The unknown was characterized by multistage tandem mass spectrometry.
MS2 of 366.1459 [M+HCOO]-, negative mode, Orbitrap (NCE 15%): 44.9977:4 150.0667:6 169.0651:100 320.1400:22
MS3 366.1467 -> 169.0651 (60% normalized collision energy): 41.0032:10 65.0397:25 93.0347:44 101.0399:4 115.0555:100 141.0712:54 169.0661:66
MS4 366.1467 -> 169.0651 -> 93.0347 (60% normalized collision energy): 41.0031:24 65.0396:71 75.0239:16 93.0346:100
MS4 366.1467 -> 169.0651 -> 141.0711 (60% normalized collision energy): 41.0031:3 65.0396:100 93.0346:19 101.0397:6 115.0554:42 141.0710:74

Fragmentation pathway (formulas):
C20H20N3O4- -(C8H11N3O3)-> C12H9O- -(C6H4)-> C6H5O-
C20H20N3O4- -(C8H11N3O3)-> C12H9O- -(CO)-> C11H9-
Which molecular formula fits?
C19H19N3O2
SMILES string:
Cc1cc(C(=O)NCCOc2ccccc2-c2ccccc2)n[nH]1
